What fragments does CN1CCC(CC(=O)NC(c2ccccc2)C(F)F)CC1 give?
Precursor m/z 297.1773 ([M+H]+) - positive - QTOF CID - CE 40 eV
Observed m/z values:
strong (>30%): 96.0812 141.0514 140.1074
medium (5-30%): 91.0547 83.0496
weak (<5%): 94.0656 266.1351 112.1123 98.0968 81.0575
Ion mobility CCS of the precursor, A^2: 169.3
